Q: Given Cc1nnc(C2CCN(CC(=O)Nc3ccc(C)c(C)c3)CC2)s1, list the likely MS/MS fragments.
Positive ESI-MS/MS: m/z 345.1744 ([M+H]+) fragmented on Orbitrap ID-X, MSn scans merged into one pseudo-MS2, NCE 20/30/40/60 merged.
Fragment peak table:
{"peakList": [[42.034,4],[65.039,6],[68.049,7],[80.049,4],[81.057,4],[91.054,15],[94.065,6],[96.081,100],[112.021,4],[153.048,35],[196.090,90],[345.174,46]]}
